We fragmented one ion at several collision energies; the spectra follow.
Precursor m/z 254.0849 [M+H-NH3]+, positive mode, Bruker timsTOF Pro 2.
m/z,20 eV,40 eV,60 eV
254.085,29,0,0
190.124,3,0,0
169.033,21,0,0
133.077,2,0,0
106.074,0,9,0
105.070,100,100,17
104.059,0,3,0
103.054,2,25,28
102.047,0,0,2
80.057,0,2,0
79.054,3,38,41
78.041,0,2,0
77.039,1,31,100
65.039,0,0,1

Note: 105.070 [C8H9+] is the top peak at low CE, replaced by 77.039 [C6H5+] once the energy is high.
Formula	C12H18N2O3S
Smiles	Cc1ccc(C)c(S(=O)(=O)NCCCC(N)=O)c1
